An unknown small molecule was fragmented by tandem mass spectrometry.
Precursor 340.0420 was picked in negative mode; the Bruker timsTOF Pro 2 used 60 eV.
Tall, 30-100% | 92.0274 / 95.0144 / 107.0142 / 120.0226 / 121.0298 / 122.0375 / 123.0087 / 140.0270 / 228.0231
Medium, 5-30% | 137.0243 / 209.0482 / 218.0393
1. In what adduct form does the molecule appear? [M-H]-
2. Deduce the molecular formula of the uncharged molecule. C15H16ClNO4S
3. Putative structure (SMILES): Cc1cc(Cl)ccc1NS(=O)(=O)c1ccc(OC)c(OC)c1
4. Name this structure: N-(4-chloro-2-methylphenyl)-3,4-dimethoxybenzene-1-sulfonamide
